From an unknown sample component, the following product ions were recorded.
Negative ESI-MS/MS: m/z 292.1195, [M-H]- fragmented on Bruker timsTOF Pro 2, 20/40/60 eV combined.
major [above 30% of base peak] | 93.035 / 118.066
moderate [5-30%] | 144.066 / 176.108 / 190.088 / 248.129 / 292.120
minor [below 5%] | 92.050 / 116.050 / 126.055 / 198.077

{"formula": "C15H19NO5", "groups": "carboxylic acid; amide; benzene ring; morpholine", "smiles": "CC(Oc1ccccc1)C(=O)N1CCOCC1CC(=O)O"}
